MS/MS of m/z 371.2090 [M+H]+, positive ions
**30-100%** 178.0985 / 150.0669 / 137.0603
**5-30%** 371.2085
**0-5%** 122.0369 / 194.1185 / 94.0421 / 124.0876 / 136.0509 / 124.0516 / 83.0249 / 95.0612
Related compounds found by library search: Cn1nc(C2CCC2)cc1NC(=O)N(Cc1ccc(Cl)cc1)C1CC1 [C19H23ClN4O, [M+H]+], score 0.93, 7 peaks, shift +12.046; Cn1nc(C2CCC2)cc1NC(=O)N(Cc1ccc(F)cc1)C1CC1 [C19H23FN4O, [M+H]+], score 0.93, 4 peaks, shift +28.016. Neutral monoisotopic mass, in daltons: 370.2005. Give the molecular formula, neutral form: C20H26N4O3. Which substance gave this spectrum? 3-(3-cyclobutyl-1-methyl-1H-pyrazol-5-yl)-1-cyclopropyl-1-[(4-hydroxy-3-methoxyphenyl)methyl]urea. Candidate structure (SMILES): COc1cc(CN(C(=O)Nc2cc(C3CCC3)nn2C)C2CC2)ccc1O. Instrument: Bruker timsTOF Pro 2. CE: stepped 20/40/60 eV. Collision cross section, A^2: 198.1.
